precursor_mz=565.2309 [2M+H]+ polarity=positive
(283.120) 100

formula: C15H14N4O2
fragments: 283.120 C15H15N4O2+
instrument: Bruker timsTOF Pro 2
collision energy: 20 eV
ccs: 225.5
